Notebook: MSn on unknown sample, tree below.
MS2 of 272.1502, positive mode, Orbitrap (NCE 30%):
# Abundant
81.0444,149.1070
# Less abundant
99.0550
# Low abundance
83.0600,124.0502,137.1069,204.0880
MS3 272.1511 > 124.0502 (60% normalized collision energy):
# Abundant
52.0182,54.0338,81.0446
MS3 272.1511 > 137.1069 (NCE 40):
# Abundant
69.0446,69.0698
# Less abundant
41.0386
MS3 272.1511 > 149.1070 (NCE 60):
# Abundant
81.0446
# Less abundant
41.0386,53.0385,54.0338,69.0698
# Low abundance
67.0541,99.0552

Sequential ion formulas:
C14H18N5O+ -(C9H12N2)-> C5H6N3O+
C14H18N5O+ -(C6H5N3O)-> C8H13N2+
C14H18N5O+ -(C5H5N3O)-> C9H13N2+
Which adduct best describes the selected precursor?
[M+H]+
Provide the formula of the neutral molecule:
C14H17N5O
SMILES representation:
O=C(NCc1ccn(C2CCCC2)n1)c1cncnc1
